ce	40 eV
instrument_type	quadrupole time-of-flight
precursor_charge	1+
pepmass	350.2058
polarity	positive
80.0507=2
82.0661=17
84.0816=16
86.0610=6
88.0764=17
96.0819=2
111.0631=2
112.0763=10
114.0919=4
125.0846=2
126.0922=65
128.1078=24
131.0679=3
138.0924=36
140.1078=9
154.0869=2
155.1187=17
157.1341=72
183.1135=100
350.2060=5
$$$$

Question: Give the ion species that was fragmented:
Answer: [M+H]+
Question: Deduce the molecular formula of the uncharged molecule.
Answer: C16H26F3N3O2
Question: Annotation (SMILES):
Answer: CN1CCOC2CCN(C(=O)NC(C3CCCC3)C(F)(F)F)CC21
